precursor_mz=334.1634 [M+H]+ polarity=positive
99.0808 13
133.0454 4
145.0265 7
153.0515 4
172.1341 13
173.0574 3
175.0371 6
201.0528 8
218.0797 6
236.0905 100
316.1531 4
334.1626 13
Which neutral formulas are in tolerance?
C16H22F3NO3 (+2.8 ppm), C14H24F5NS (+3.5 ppm), C14H19F4N5 (-4.6 ppm), C10H25ClFN5O4 (-5.4 ppm), C13H26F3NO3S (-7.3 ppm); 38 CHNOPSFCl formulas within 10 ppm
Predicted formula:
C16H22F3NO3
Identity:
N-{2-hydroxy-3-[4-(trifluoromethyl)phenoxy]propyl}-3,3-dimethylbutanamide
Putative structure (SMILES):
CC(C)(C)CC(=O)NCC(O)COc1ccc(C(F)(F)F)cc1
Instrument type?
Bruker timsTOF Pro 2
Which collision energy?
stepped 20/40/60 eV
Collision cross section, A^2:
182.8
